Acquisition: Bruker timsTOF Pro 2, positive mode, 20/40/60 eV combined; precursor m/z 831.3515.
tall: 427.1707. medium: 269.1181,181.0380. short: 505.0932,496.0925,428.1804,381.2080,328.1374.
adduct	[2M+Na]+
neutral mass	404.1824
formula	C21H23F3N4O
smiles	C(CN(Cc1ccc(C(F)(F)F)cc1)C(=O)Cc1cn2ccccc2n1)N(C)C
name	N-[2-(dimethylamino)ethyl]-2-{imidazo[1,2-a]pyridin-2-yl}-N-{[4-(trifluoromethyl)phenyl]methyl}acetamide
